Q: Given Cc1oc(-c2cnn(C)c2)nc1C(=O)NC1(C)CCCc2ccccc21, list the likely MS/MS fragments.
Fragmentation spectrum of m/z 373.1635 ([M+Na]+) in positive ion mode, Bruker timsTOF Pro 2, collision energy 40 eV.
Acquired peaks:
mz_array <- c(145.1020, 219.1699, 229.0671)
intensity_array <- c(999, 313, 184)
ion <- c("C11H13+", NA, NA)
